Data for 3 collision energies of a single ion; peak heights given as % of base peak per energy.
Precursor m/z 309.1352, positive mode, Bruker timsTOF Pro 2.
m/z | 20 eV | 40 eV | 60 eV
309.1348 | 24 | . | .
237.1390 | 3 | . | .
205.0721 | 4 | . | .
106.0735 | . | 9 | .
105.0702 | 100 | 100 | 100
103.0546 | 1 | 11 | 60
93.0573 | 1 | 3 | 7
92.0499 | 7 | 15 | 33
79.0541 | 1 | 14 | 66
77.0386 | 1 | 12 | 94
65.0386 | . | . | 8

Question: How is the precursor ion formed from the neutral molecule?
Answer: [M+H]+
Question: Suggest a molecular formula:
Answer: C17H16N4O2
Question: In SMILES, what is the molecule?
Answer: c1(C(=O)OCCc2ccccc2)cn(Cc2cccnc2)nn1
Question: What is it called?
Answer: 2-phenylethyl 1-[(pyridin-3-yl)methyl]-1H-1,2,3-triazole-4-carboxylate
